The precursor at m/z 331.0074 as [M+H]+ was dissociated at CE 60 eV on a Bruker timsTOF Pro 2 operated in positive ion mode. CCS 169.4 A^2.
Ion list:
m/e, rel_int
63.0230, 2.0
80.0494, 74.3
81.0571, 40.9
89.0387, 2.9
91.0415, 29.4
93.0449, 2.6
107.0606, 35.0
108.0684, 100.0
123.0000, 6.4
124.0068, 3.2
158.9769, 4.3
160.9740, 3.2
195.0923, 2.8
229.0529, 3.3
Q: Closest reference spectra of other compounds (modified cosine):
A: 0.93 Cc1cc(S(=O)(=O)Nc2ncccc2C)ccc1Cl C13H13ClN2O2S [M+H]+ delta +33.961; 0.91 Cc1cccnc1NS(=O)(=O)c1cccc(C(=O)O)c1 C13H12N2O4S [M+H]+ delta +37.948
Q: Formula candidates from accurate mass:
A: C13H12Cl2N2O2S (+1.4 ppm), C18H9Cl2FO (-4.0 ppm), C10H3N8O4P (-4.1 ppm), C7H14Cl2F2N2O4S (-5.5 ppm); 113 CHNOPSFCl formulas within 10 ppm
Q: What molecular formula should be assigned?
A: C13H12Cl2N2O2S
Q: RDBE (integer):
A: 8
Q: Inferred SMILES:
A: Cc1cc(Cl)c(Cl)cc1S(=O)(=O)Nc1ncccc1C
Q: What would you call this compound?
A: 4,5-dichloro-2-methyl-N-(3-methylpyridin-2-yl)benzene-1-sulfonamide
